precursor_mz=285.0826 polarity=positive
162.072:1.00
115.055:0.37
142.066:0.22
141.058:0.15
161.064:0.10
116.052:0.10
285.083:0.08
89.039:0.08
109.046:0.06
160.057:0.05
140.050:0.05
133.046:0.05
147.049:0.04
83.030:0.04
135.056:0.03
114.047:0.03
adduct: [M+H]+
neutral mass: 284.0743
formula: C11H13FN4O2S
fragments: 109.046 C7H6F+
diagnostic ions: 109.046 = fluorobenzyl
smiles: Cc1cccc(F)c1-n1cc(CNS(C)(=O)=O)nn1
name: N-{[1-(2-fluoro-6-methylphenyl)-1H-1,2,3-triazol-4-yl]methyl}methanesulfonamide
instrument: Bruker timsTOF Pro 2
collision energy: 20/40/60 eV combined
ccs: 160.2
